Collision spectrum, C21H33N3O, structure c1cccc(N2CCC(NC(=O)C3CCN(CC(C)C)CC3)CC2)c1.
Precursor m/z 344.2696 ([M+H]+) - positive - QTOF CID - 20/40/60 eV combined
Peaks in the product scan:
84.0810 | 11 "C5H10N+"
94.0659 | 8 "C6H8N+"
104.0501 | 3 "C7H6N+"
106.0659 | 6 "C7H8N+"
112.0764 | 12 "C6H10NO+"
132.0814 | 5 "C9H10N+"
140.1440 | 14 "C9H18N+"
150.1285 | 2 "C10H16N+"
158.0967 | 3 "C11H12N+"
160.1127 | 20 "C11H14N+"
168.1391 | 70 "C10H18NO+"
344.2703 | 100 "C21H34N3O+"
